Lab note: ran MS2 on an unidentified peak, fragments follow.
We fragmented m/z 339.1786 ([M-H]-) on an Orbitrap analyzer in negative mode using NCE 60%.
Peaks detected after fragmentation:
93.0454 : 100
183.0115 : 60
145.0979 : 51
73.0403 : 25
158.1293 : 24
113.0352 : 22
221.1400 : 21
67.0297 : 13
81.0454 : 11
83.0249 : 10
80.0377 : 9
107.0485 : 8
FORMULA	C14H24N6O4
SMILES	NCCCCC(NC(=O)C(Cc1cnc[nH]1)NC(=O)CN)C(=O)O
NAME	Glycylhistidyllysine
